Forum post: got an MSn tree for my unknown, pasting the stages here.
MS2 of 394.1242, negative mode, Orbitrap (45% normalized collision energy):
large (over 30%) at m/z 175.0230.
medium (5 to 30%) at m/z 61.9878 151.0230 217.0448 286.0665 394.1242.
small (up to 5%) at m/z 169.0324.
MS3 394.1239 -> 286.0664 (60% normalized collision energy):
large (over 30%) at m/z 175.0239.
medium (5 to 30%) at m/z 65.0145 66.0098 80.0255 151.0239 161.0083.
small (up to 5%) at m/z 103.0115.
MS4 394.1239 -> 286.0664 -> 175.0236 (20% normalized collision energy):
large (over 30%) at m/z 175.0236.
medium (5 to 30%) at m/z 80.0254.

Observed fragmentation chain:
C16H15F3N7O2- -(C7H8O)-> C9H7F3N7O-
Adduct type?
[M-H]-
Give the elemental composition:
C16H16F3N7O2
Give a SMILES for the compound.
Cc1nc(C(=O)NC(CO)Cc2ccccc2)nn1-c1n[nH]c(C(F)(F)F)n1
